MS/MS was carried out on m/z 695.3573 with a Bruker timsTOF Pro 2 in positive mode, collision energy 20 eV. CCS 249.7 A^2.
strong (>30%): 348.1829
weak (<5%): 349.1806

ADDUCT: [2M+H]+
NEUTRAL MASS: 347.1746
FORMULA: C20H21N5O
